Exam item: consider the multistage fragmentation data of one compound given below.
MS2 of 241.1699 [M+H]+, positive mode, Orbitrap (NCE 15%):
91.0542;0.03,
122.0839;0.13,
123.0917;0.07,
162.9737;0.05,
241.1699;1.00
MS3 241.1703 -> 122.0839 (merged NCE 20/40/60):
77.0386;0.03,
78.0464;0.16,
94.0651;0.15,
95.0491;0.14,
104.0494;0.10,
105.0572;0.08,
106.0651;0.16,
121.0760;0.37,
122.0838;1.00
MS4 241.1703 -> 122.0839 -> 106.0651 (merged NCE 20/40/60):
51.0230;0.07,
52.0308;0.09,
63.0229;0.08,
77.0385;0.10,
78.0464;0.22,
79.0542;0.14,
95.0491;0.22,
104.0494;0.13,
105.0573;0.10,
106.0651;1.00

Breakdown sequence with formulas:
C16H21N2+ -(C9H11)-> C7H10N2+ -(H2N)-> C7H8N+
{"formula": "C16H20N2", "smiles": "Cc1ccc(NCCCc2ccccc2)c(N)c1", "name": "JSH-23"}
